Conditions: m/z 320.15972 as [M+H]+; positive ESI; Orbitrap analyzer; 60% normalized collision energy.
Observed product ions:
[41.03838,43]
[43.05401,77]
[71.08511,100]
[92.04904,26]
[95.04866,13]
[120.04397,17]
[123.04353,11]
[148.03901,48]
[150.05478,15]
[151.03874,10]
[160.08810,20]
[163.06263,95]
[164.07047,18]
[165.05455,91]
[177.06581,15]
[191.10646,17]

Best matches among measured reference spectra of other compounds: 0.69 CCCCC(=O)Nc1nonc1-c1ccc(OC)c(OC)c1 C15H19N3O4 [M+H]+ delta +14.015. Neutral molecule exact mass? 319.1532. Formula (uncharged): C16H21N3O4. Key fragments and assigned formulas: 71.08511 C5H11+; 43.05401 C3H7+; 41.03838 C3H5+. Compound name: N-[4-(3,4-dimethoxyphenyl)-1,2,5-oxadiazol-3-yl]-2-ethylbutanamide. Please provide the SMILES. c1(OC)ccc(-c2nonc2NC(=O)C(CC)CC)cc1OC.
